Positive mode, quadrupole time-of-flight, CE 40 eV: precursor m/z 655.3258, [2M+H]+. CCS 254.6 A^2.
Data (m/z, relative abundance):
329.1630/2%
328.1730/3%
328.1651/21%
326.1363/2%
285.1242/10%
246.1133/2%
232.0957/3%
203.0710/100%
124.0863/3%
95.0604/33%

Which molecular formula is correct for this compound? C18H21N3O3. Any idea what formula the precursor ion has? C36H43N6O6+. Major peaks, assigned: 328.1651 C18H22N3O3+, 232.0957 C13H14NO3+, 203.0710 C12H11O3+, 124.0863 C6H10N3+, 95.0604 C5H7N2+. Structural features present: amide, benzene ring, pyrazole. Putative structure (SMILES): N(C)(Cc1cnn(C)c1)C(=O)C1=Cc2cc(OCC)ccc2OC1.
